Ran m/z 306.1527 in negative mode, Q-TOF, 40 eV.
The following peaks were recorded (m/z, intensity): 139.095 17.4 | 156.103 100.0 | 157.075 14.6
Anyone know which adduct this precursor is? [M-H]-
Which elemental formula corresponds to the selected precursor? C17H21FNO3-
What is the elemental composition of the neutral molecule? C17H22FNO3
Which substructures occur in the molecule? carboxylic acid; amide; benzene ring; piperidine; aryl fluoride
Any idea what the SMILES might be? O=C(O)CCC1CCCCN1C(=O)CCc1ccc(F)cc1
